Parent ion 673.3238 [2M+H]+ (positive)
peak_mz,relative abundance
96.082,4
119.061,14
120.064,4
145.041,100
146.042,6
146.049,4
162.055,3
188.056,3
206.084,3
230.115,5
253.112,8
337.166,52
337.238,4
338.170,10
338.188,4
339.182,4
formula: C19H20N4O2
fragments: 337.166 C19H21N4O2+; 162.055 C9H8NO2+; 146.049 C8H6N2O+; 145.041 C8H5N2O+; 119.061 C7H7N2+
name: N-[4-(3-methylbutanamido)phenyl]pyrazolo[1,5-a]pyridine-3-carboxamide
smiles: CC(C)CC(=O)Nc1ccc(NC(=O)c2cnn3ccccc23)cc1
instrument: Bruker timsTOF Pro 2
collision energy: 60 eV
ccs: 265.4
